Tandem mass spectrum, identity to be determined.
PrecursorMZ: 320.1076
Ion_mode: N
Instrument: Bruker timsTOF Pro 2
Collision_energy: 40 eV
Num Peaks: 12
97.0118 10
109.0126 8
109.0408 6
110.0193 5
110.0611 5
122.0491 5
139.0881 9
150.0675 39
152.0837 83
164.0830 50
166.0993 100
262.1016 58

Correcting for [M-H]-, the parent compound comes out at 320.1076 + 1.0073 = 321.1149 Da.
Within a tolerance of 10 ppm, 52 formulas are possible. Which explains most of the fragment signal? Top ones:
C15H19N3O3S +0.5 ppm, 100%
C12H20FN3O4S -3.0 ppm, 100%
C10H20ClN7OS +3.2 ppm, 100%
C12H17F2N3O5 +3.9 ppm, 100%
Product-ion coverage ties C15H19N3O3S with C12H17F2N3O5; formula assigned as C15H19N3O3S (+0.5 ppm, RDBE 8).
What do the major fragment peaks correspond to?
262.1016 C13H16N3OS-, loss of C2H2O2
166.0993 C8H12N3O-, loss of C7H6O2S
164.0830 C8H10N3O-, loss of C7H8O2S
152.0837 C7H10N3O-, loss of C8H8O2S
150.0675 C7H8N3O-, loss of C8H10O2S
Proposed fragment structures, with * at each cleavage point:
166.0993 *N1CCCC(c2nc(C)no2)C1
164.0830 *N1CCCC(c2nc(C)no2)C1
152.0837 *c1noc(C2CCCN(*)C2)n1
150.0675 *c1noc(C2CCCN(*)C2)n1
It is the C15H19N3O3S compound drawn as Cc1noc(C2CCCN(Cc3cc(C(=O)O)sc3C)C2)n1.
